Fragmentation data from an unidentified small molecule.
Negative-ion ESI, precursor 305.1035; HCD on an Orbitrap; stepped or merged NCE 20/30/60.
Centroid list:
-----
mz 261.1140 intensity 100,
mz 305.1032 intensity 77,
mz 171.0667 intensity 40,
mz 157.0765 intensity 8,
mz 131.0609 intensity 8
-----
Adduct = [M-H]-
Neutral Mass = 306.1117
Precursor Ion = C17H13N4O2-
Fragments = 261.1140 C16H13N4-, 171.0667 C9H7N4-
Neutral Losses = CO2 (carbon dioxide) to 261.1140
Formula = C17H14N4O2
Rdbe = 13
Groups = carboxylic acid; aniline nitrogen; benzene ring; pyridine; pyrimidine
Smiles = Cc1ccc(C(=O)O)cc1Nc1nccc(-c2cccnc2)n1
